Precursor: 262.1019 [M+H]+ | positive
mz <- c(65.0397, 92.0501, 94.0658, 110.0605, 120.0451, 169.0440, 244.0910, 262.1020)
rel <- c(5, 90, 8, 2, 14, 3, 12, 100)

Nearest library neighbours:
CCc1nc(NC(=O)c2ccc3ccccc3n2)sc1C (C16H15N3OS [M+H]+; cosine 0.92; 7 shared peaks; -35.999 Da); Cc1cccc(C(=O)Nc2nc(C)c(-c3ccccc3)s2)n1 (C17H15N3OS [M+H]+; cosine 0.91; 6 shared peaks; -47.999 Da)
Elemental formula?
C13H15N3OS
Loss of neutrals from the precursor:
H2O (water) to 244.0910
Degrees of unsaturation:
8
Q: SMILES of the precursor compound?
CCc1nc(NC(=O)c2cccc(C)n2)sc1C
Which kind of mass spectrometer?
Bruker timsTOF Pro 2
Collision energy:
20/40/60 eV combined
Collision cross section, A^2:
159.2
